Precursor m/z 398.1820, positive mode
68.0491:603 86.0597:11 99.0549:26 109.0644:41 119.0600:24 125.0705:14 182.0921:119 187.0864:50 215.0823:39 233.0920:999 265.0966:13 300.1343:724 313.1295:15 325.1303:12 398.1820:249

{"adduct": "[M+H]+", "neutral_mass": "397.1750", "formula": "C20H23N5O4", "fragments": "300.1343 C16H18N3O3+, 215.0823 C12H11N2O2+, 187.0864 C11H11N2O+, 182.0921 C8H12N3O2+, 68.0491 C4H6N+", "smiles": "CCc1nnc(C2CC(O)CN2C(=O)C2=NN(c3cccc(C)c3)C(=O)CC2)o1", "instrument": "Orbitrap ID-X", "collision_energy": "NCE 20%"}
